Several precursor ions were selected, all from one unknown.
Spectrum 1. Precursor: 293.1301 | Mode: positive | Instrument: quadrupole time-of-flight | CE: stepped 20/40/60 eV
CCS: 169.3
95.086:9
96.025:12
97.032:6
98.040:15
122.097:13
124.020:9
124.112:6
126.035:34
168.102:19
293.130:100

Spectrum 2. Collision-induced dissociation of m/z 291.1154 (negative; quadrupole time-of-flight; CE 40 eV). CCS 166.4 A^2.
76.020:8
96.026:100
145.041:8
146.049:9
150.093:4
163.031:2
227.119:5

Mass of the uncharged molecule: 292.1228 from 293.1301 as [M+H]+, 292.1227 from 291.1154 as [M-H]-.
FORMULA	C15H17FN2O3
FRAGMENTS	from the [M-H]- precursor, 227.119 C14H15N2O-, 146.049 C8H6N2O-, 145.041 C8H5N2O-, 96.026 C5H3FN-
SMILES	O=C(O)C1CC2CCCCC2N1C(=O)c1cncc(F)c1
